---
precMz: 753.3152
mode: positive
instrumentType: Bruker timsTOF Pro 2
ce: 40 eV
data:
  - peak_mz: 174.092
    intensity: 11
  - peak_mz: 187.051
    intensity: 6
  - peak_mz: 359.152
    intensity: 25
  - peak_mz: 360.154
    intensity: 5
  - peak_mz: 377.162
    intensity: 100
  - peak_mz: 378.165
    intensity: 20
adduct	[2M+H]+
neutral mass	376.1535
formula	C21H20N4O3
fragments	377.162 C21H21N4O3+; 359.152 C21H19N4O2+; 187.051 C10H7N2O2+; 174.092 C11H12NO+
smiles	Cc1ccc(N2CCC(NC(=O)c3cccc(-c4nnc(C)o4)c3)C2=O)cc1
